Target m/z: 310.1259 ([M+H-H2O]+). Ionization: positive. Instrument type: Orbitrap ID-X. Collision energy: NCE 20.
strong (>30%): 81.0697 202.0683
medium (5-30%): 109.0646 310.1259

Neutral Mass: 327.1293
Formula: C19H21NO2S
Smiles: O=C(NCC(O)c1ccc(-c2cccs2)cc1)C1CC=CCC1
